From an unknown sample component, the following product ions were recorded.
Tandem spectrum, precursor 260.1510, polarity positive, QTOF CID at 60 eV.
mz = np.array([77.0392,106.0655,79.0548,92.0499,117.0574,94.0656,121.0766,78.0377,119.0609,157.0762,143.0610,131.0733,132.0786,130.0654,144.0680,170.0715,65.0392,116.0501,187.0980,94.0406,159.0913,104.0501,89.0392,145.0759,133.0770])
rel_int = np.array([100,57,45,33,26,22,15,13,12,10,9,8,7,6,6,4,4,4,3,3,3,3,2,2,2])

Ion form [M+H]+; neutral M computed as 260.1510 - 1.0073 = 259.1437.
Candidates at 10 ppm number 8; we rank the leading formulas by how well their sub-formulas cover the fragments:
C13H17N5O +1.6 ppm, 95%
C10H18FN5O2 -2.8 ppm, 80%
C11H22N3O2P -4.8 ppm, 80%
C13H17N5O was retained as the molecular formula: +1.6 ppm, RDBE 8, best fragment agreement.
Which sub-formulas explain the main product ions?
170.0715 C10H8N3+, loss of C3H10N2O
121.0766 C7H9N2+, loss of C6H9N3O
119.0609 C7H7N2+, loss of C6H11N3O
106.0655 C7H8N+, loss of C6H10N4O
94.0656 C6H8N+, loss of C7H10N4O
92.0499 C6H6N+, loss of C7H12N4O
77.0392 C6H5+, loss of C7H13N5O
Product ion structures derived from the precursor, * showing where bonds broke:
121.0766 *NCc1ccc(C)cn1
119.0609 *NCc1ccc(C)cn1
106.0655 *Cc1ccc(C)cn1
94.0656 *c1ccc(C)cn1
Which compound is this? N,N-dimethyl-5-{[(5-methylpyridin-2-yl)methyl]amino}-1H-pyrazole-4-carboxamide, C13H17N5O, SMILES Cc1ccc(CNc2[nH]ncc2C(=O)N(C)C)nc1.
